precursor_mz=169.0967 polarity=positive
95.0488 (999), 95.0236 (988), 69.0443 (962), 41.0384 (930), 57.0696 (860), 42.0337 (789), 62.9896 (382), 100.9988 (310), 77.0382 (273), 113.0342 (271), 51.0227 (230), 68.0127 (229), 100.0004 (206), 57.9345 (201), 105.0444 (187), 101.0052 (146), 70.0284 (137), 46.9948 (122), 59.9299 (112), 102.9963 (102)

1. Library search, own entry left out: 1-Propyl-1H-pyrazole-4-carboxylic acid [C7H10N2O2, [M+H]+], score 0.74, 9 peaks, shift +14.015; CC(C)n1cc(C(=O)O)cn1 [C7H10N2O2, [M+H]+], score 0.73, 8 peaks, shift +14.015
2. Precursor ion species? [M+H]+
3. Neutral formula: C8H12N2O2
4. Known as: 1-Isobutyl-1H-pyrazole-4-carboxylic acid
5. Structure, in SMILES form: CC(C)Cn1cc(C(=O)O)cn1
6. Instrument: Orbitrap ID-X
7. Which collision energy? 60% (normalized)
